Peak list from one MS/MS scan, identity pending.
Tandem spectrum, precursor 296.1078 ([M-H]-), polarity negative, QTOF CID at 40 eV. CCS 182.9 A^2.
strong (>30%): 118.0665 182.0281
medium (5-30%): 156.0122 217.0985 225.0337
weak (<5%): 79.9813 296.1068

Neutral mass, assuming [M-H]-: 296.1078 + 1.0073 = 297.1151 Da.
Elemental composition C13H19N3O3S (+1.2 ppm, RDBE 6), picked from 32 formulas within 10 ppm.
Consistent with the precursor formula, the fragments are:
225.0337 C9H9N2O3S-, loss of pyrrolidine (C4H9N)
182.0281 C8H8NO2S-, loss of C5H10N2O
156.0122 C6H6NO2S-, loss of C7H12N2O
118.0665 C8H8N-, loss of C5H10N2O3S
79.9813 H2NO2S-, loss of C13H16N2O
What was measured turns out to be c1(C(C)NC(=O)N2CCCC2)ccc(S(N)(=O)=O)cc1, i.e. C13H19N3O3S.
